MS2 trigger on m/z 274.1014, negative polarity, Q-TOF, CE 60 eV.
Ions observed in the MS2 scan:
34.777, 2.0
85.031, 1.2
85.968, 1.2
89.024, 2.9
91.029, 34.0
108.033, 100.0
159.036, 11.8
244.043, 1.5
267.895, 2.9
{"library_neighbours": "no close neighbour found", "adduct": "[M-H]-", "neutral_mass": "275.1081", "candidate_formulas": "C11H15F2N3O3 (+1.9 ppm), C16H18ClNO (+3.6 ppm), C10H20ClF2NO3 (-4.7 ppm), C14H14FN3O2 (+6.1 ppm), C11H15F6N (-8.0 ppm); 23 CHNOPSFCl formulas within 10 ppm", "formula": "C11H15F2N3O3", "fragments": "108.033 C5H4N2O-, 91.029 C5H3N2-", "smiles": "N(C(=O)NC(C)(C)CO)c1ccc(OC(F)F)nc1"}
